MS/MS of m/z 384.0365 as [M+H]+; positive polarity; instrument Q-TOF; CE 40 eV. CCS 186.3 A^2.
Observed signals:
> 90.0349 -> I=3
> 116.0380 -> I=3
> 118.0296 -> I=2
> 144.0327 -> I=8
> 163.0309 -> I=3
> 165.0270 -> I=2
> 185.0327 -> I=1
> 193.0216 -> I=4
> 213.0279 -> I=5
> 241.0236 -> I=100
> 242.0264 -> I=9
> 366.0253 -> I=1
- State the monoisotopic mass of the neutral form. 383.0285
- Precursor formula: C16H10ClF3N3O3+
- Molecular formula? C16H9ClF3N3O3
- Determine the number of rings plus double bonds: 12
- Which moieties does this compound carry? amide; phenol; benzene ring; trifluoromethyl; aryl chloride
- Structure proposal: O=C(Nc1cccc(Cl)c1O)c1ccc(-c2noc(C(F)(F)F)n2)cc1
